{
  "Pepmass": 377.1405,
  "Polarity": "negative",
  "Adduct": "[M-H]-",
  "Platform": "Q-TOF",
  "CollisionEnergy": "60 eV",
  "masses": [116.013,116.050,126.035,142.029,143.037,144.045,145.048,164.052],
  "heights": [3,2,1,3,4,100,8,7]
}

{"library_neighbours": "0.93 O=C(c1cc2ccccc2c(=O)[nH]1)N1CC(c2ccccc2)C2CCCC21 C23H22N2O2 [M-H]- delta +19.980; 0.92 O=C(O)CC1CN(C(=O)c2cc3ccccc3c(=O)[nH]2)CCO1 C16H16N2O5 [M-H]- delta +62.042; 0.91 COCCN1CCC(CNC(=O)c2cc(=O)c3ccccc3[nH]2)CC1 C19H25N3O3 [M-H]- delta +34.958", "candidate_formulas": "C13H29ClFN2O5P (-2.3 ppm), C14H24FN4O5P (+2.5 ppm), C21H27FOS2 (-2.5 ppm), C21H19FN4O2 (-3.8 ppm), C10H25Cl2FN8O2 (+4.3 ppm); 118 CHNOPSFCl formulas within 10 ppm", "formula": "C21H19FN4O2", "fragments": "164.052 C9H7FNO-, 144.045 C9H6NO-, 116.013 C7H2NO-", "smiles": "Cc1ccccc1-c1cc(NC(=O)c2cc3c(cc2F)NC(=O)CC3)n(C)n1"}
